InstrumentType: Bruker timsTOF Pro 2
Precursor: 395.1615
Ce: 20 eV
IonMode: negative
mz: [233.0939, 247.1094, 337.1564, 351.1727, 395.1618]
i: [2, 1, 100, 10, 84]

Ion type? [M-H]-. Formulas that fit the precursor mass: C22H24N2O5 (+0.6 ppm), C19H31ClF2O2S (-3.4 ppm), C11H26F2N4O9 (+5.0 ppm); 116 CHNOPSFCl formulas within 10 ppm. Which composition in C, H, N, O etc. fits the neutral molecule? C22H24N2O5. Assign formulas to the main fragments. 351.1727 C21H23N2O3-, 337.1564 C20H21N2O3-. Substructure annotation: carboxylic acid; amide; lactam; benzene ring. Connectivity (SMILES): Cc1ccc(CN2C(=O)CCC2C(=O)NCc2cccc(OCC(=O)O)c2)cc1.
